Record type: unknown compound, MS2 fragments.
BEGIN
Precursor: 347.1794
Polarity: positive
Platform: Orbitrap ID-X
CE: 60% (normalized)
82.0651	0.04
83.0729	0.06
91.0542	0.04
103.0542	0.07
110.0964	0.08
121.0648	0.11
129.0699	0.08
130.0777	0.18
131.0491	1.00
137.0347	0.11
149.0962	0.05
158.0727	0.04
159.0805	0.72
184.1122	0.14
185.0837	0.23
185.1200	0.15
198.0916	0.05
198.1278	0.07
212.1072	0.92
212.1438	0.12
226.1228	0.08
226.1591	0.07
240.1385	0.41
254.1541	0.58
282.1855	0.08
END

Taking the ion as [M+H]+, the neutral mass is 347.1794 - 1.0073 = 346.1721 Da.
Entry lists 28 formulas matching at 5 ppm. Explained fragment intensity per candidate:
C10H28FN6O2PS +1.5 ppm, 66%
C19H26N2O2S +1.8 ppm, 100%
C14H21F3N6O -2.2 ppm, 75%
C9H24F2N8O2S +3.0 ppm, 65%
C16H25ClF2N4 -4.2 ppm, 53%
The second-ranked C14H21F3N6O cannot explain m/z 282.1855, whereas C19H26N2O2S assigns it as C19H24NO+.
Selected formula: C19H26N2O2S (error +1.8 ppm, RDBE 8).
Peak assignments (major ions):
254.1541 C17H20NO+, loss of C2H7NOS
240.1385 C16H18NO+, loss of C3H9NOS
212.1072 C14H14NO+, loss of C5H13NOS
185.0837 C12H11NO+, loss of C7H16NOS
159.0805 C11H11O+, loss of C8H16N2OS
131.0491 C9H7O+, loss of C10H20N2OS
130.0777 C10H10+, loss of C9H17N2O2S
In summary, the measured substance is C12(CCCN1C(=O)c1cccc(C3CCC3)c1)CCCS(=N)(=O)C2, of composition C19H26N2O2S.
Because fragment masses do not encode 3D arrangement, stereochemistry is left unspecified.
